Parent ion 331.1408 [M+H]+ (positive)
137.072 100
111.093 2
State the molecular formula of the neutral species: C16H18N4O4
Best-matching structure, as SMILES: Cc1nn(C)c(C)c1C(=O)Nc1ccc(C(=O)NCC(=O)O)cc1
Which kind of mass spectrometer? Bruker timsTOF Pro 2
CE: 40 eV
Collision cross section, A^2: 188.2
